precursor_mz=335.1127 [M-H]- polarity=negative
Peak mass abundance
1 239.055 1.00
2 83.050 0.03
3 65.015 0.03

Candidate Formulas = C16H15F3N4O (+0.5 ppm), C11H21FN6OS2 (-0.8 ppm), C13H24N2O4S2 (+6.6 ppm), C11H21F4N2O3P (-7.8 ppm); 71 CHNOPSFCl formulas within 10 ppm
Formula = C16H15F3N4O
Fragments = 239.055 C10H6F3N4-; 83.050 C5H7O-
Smiles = C1CC2(O)CC2CN1c1cc(C(F)(F)F)nc(-c2ccncc2)n1
Instrument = Bruker timsTOF Pro 2
Collision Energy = stepped 20/40/60 eV
Ccs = 176.4
